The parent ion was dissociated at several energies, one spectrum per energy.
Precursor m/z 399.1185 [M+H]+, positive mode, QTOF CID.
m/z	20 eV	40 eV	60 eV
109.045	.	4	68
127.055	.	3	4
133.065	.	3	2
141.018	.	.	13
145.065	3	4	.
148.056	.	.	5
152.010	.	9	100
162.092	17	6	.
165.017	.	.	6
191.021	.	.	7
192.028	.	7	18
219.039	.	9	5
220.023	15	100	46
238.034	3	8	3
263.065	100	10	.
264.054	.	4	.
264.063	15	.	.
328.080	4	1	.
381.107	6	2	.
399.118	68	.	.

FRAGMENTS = 263.065 C13H12FN2OS+; 220.023 C11H7FNOS+; 192.028 C10H7FNS+; 109.045 C7H6F+
FORMULA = C21H19FN2O3S
SMILES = O=C(c1csc(Cc2ccccc2F)n1)N1CCOC(c2cccc(O)c2)C1
NAME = 3-(4-{2-[(2-fluorophenyl)methyl]-1,3-thiazole-4-carbonyl}morpholin-2-yl)phenol
